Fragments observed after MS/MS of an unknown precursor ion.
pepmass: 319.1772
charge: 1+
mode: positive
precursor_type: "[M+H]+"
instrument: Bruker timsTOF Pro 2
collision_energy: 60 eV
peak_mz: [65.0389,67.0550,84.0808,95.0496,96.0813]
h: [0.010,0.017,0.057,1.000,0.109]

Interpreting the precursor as [M+H]+ gives M = 319.1772 - 1.0073, i.e. 318.1699 Da.
Tolerance 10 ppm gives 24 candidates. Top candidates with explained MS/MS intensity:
C9H22N10OS +0.1 ppm, 100%
C13H23FN4O4 -1.3 ppm, 100%
C16H22N4O3 +2.3 ppm, 100%
C14H27N2O4P -2.9 ppm, 100%
C14H19FN8 -5.5 ppm, 100%
No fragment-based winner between C16H22N4O3 and C14H19FN8; C16H22N4O3 is assigned (+2.3 ppm, RDBE 8).
Fragment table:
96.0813 C6H10N+, loss of C10H13N3O3
95.0496 C6H7O+, loss of C10H16N4O2
84.0808 C5H10N+, loss of C11H13N3O3
Explained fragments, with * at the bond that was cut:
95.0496 *Cc1ccoc1C
Note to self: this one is N(Cc1ccoc1C)C1CCCCN(Cc2nc(C)no2)C1=O, C16H22N4O3.
